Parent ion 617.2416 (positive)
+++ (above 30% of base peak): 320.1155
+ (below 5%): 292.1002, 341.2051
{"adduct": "[2M+Na]+", "formula": "C12H19N5O2S", "precursor_ion": "C24H38N10NaO4S2+", "instrument": "Bruker timsTOF Pro 2", "collision_energy": "20 eV", "ccs": "248.7"}
